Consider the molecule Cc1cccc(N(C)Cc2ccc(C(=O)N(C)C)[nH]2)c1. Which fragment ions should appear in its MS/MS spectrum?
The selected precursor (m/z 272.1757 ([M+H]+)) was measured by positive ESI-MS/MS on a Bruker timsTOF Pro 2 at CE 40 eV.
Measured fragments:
strong (>30%): 106.0294 134.0967 151.0875
medium (5-30%): 78.0345 121.0891 105.0702 183.0915 108.0445 182.0970 80.0504 123.0923
weak (<5%): 77.0389 227.1191 107.0858 199.1225 120.0815
Ion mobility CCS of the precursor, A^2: 228.8
